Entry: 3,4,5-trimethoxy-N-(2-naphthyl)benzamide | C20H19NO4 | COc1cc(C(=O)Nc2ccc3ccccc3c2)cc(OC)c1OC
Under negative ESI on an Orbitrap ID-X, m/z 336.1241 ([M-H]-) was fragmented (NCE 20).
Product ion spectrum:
moz = [306.0765, 321.0997, 336.1232]
i = [3, 14, 100]
